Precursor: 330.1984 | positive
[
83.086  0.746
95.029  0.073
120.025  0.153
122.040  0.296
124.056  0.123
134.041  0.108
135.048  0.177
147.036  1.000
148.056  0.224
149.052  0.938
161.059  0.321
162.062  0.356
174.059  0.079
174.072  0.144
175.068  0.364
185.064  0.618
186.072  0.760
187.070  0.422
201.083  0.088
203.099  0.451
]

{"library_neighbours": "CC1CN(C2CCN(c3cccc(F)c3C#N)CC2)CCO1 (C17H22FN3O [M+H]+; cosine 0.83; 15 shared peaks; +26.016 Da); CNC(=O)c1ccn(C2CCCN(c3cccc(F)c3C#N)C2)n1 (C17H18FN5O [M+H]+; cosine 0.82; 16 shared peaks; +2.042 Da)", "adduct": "[M+H]+", "neutral_mass": "329.1903", "formula": "C19H24FN3O", "fragments": "186.072 C12H9FN+; 185.064 C12H8FN+; 149.052 C8H6FN2+; 147.036 C8H4FN2+; 83.086 C6H11+", "groups": "amide; aniline nitrogen; nitrile; benzene ring; piperidine; aryl fluoride", "smiles": "N#Cc1cc(F)ccc1N1CCC(NC(=O)CC2CCCC2)CC1", "instrument": "Bruker timsTOF Pro 2", "collision_energy": "60 eV", "ccs": "181.0"}
